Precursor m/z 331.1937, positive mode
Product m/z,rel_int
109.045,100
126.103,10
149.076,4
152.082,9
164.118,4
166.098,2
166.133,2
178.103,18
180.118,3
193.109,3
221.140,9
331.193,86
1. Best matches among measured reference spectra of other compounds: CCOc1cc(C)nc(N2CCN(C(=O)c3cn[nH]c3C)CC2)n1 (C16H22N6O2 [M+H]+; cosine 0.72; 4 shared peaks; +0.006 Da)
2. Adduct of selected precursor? [M+H]+
3. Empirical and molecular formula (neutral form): C18H23FN4O
4. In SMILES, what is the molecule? Cc1nn(C)c(C)c1NC(=O)CN(Cc1ccc(F)cc1)C1CC1
5. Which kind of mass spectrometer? Bruker timsTOF Pro 2
6. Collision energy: 20 eV
7. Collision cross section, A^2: 178.1
